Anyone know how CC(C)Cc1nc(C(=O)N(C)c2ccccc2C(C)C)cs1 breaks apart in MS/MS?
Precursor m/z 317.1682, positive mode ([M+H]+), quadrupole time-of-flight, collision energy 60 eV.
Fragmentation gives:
strong (>30%): 99.027 140.054 [C7H10NS+] 168.049 [C8H10NOS+]
medium (5-30%): 79.055 [C6H7+] 82.066 83.991 [C3H2NS+] 84.975 97.012 98.008 [C4H4NS+] 106.066 [C7H8N+] 125.030 [C6H7NS+] 135.015 [C7H5NS+] 150.038 [C8H8NS+]
weak (<5%): 107.074 [C7H9N+] 124.022 [C6H6NS+]
